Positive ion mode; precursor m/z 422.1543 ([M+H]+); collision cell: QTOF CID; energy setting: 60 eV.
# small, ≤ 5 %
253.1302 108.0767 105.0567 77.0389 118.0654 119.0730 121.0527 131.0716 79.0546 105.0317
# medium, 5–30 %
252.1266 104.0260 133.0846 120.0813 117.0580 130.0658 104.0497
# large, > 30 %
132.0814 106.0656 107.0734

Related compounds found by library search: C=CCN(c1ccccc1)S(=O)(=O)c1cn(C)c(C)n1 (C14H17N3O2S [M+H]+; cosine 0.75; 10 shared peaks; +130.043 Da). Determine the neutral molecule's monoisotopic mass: 421.1460. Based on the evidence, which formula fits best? C23H23N3O3S. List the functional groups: amide; aniline nitrogen; sulfonamide; benzene ring; pyridine. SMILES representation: CN(c1ccccc1)S(=O)(=O)c1ccc(C(=O)NCC2(c3ccncc3)CC2)cc1.
